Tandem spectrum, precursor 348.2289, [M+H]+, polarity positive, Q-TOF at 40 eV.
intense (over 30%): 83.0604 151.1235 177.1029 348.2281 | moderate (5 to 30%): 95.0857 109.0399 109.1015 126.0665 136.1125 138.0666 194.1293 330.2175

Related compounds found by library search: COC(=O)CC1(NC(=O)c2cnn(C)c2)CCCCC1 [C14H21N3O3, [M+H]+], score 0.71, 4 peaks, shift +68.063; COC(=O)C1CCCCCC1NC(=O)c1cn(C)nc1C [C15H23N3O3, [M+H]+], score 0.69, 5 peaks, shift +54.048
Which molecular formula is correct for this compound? C19H29N3O3
Which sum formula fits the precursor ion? C19H30N3O3+
Write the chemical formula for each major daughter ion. 177.1029 C10H13N2O+, 151.1235 C9H15N2+, 109.0399 C5H5N2O+, 95.0857 C7H11+, 83.0604 C4H7N2+
Q: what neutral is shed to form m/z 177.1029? C9H17NO2
Substructures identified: carboxylic acid, amide, pyrazole
Give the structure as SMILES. n1c(C2CCCC2)cc(C(=O)NCC2CCC(CC(=O)O)CC2)n1C
